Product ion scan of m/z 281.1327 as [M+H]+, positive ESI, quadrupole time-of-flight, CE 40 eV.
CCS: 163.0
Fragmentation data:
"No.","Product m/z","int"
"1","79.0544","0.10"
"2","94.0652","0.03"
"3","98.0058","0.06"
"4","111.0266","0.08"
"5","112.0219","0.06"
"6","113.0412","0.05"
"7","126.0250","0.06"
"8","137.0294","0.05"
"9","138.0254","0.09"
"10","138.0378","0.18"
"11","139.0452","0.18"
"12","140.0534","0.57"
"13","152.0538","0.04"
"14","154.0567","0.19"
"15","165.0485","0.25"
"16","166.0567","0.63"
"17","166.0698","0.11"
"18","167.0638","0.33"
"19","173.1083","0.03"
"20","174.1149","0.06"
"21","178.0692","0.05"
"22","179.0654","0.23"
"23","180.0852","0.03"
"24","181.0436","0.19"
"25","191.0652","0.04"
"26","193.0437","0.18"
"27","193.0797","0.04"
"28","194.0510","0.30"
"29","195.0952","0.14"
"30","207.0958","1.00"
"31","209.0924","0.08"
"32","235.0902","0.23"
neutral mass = 280.1245
fragments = 235.0902 C12H15N2OS+, 207.0958 C11H15N2S+, 194.0510 C9H10N2OS+, 179.0654 C9H11N2S+, 167.0638 C8H11N2S+, 166.0567 C8H10N2S+, 165.0485 C8H9N2S+, 140.0534 C7H10NS+
neutral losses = C2H6O (ethanol) to 235.0902; C3H6O2 (C3H6O2 (methyl acetate or propionic acid)) to 207.0958
formula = C14H20N2O2S
smiles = C1CCc2sc(N(CC=C)C(=O)COCC)nc2C1
